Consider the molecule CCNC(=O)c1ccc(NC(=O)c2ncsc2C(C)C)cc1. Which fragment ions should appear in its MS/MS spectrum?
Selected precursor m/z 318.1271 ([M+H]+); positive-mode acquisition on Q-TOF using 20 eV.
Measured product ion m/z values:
120.0449: 13.7
126.0376: 5.2
147.0922: 28.9
154.0328: 100.0
172.0434: 2.1
247.0907: 3.3
273.0697: 12.9
318.1277: 45.7
Ion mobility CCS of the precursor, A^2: 183.9
